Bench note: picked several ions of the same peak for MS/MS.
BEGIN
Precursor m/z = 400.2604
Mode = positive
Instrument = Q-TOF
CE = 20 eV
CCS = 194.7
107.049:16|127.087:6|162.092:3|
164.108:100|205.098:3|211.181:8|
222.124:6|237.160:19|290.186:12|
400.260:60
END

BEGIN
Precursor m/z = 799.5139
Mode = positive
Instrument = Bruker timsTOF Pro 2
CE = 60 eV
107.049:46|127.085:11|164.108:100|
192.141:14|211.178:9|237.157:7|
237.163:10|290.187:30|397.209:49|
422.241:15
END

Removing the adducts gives 399.2531 from 400.2604 as [M+H]+; 399.2533 from 799.5139 as [2M+H]+.
- Empirical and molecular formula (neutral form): C23H33N3O3
- Peak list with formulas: from the [M+H]+ precursor, 290.186 C16H24N3O2+, 237.160 C13H21N2O2+, 211.181 C12H23N2O+, 164.108 C10H14NO+, 107.049 C7H7O+
- Assigned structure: O=C(C1CCCCC1)N1CCC(NC(=O)N(Cc2cccc(O)c2)C2CC2)CC1
